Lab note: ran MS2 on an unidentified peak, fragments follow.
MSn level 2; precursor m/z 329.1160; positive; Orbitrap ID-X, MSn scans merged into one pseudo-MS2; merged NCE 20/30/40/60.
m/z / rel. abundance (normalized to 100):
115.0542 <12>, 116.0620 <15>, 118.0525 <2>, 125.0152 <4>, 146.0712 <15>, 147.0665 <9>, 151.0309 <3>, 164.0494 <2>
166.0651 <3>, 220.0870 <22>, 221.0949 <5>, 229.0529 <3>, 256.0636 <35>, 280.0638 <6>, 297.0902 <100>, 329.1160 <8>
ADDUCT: [M+H]+
FORMULA: C17H17ClN4O
SMILES: COC(C)(CNc1ncnc2cnccc12)c1cccc(Cl)c1
